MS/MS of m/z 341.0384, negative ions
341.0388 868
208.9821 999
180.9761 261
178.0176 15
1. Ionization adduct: [M-H]-
2. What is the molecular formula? C15H11ClN6S
3. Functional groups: thioether; benzene ring; imidazole; pyrimidine; aryl chloride
4. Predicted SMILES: Clc1ccc(-c2nnc(SCc3cn4cccnc4n3)[nH]2)cc1
5. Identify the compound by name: 3-(4-chlorophenyl)-5-[({imidazo[1,2-a]pyrimidin-2-yl}methyl)sulfanyl]-4H-1,2,4-triazole
6. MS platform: Bruker timsTOF Pro 2
7. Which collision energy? stepped 20/40/60 eV
8. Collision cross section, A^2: 181.3
